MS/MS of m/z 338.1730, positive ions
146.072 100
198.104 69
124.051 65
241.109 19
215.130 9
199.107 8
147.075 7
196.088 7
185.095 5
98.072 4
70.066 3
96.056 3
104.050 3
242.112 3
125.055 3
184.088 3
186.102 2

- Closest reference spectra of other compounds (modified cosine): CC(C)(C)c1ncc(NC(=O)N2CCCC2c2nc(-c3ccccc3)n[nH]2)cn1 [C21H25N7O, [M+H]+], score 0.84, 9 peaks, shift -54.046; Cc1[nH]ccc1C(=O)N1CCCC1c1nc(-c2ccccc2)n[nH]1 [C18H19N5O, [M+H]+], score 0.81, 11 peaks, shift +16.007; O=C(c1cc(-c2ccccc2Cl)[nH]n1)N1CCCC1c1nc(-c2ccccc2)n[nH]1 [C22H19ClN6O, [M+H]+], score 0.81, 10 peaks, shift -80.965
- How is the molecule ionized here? [M+H]+
- Neutral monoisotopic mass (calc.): 337.1651
- State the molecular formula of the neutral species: C17H19N7O
- Please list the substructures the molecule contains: urea, benzene ring, pyrrolidine, pyrazole
- Identify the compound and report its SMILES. Cn1ccc(NC(=O)N2CCCC2c2nc(-c3ccccc3)n[nH]2)n1
- Which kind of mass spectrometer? Bruker timsTOF Pro 2
- CE: 40 eV
- CCS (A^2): 179.8
